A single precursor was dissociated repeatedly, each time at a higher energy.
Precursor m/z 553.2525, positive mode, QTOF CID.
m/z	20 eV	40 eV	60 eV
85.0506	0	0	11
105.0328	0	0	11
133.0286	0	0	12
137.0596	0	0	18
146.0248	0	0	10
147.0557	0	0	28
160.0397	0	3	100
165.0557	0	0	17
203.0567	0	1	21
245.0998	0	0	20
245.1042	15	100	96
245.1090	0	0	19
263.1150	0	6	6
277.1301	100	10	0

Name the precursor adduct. [2M+H]+
Write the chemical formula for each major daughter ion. 277.1301 C13H17N4O3+; 245.1042 C12H13N4O2+; 203.0567 C9H7N4O2+; 165.0557 C9H9O3+; 137.0596 C8H9O2+; 133.0286 C8H5O2+; 105.0328 C7H5O+; 85.0506 C2H5N4+
Give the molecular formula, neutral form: C13H16N4O3
Give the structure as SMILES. c1(OCc2nnnn2CCC)cccc(C(=O)OC)c1
